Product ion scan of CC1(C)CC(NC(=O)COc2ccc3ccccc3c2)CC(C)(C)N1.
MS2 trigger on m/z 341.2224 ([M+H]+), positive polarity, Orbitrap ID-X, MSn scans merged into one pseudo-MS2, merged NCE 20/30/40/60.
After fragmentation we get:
peak_mz = [58.0649, 79.0541, 81.0572, 81.0697, 82.0650, 84.0806, 96.0806, 123.1166, 128.0620, 129.0697, 145.0647, 155.0602, 157.0646, 268.1332, 324.1957, 341.2221]
I = [0.48, 0.08, 0.08, 0.30, 0.06, 0.47, 0.57, 0.36, 0.15, 0.34, 0.24, 0.32, 0.33, 0.49, 0.09, 1.00]
annotation = ["C3H8N+", "C6H7+", "C5H7N+", "C6H9+", "C5H8N+", "C5H10N+", "C6H10N+", "C9H15+", "C10H8+", "C10H9+", "C10H9O+", "", "C11H9O+", "C17H18NO2+", "C21H26NO2+", "C21H29N2O2+"]
